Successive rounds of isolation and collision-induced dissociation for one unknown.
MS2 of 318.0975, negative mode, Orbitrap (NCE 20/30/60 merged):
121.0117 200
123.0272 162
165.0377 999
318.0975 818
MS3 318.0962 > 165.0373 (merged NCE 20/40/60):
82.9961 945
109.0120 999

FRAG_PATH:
C17H17FNO2S- -(C8H8FNO)-> C9H9OS-
Q: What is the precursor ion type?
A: [M-H]-
Q: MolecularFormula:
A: C17H18FNO2S
Q: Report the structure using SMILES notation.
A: Fc1ccc(CNC(=O)C2(c3cccs3)CCOCC2)cc1
